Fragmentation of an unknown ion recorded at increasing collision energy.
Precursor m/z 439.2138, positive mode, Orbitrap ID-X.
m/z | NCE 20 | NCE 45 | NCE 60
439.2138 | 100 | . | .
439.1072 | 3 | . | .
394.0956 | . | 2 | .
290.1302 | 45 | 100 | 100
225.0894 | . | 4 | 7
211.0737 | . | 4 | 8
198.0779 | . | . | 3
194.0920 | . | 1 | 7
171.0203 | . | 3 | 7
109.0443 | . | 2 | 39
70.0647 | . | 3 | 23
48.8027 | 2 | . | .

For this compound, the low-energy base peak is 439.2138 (C24H28FN4O3+) and the high-energy base peak is 290.1302 (C15H17FN3O2+).
1. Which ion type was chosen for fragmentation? [M+H]+
2. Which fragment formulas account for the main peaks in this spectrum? 290.1302 C15H17FN3O2+, 109.0443 C7H6F+, 70.0647 C4H8N+
3. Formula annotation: C24H27FN4O3
4. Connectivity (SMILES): O=C(CN1CCC2(CC1)NC(=O)N(Cc1ccc(F)cc1)C2=O)NCCc1ccccc1
